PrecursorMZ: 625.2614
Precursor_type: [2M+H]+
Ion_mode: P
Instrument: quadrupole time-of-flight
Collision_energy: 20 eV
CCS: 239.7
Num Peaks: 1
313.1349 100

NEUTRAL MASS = 312.1274
FORMULA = C18H17FN2O2
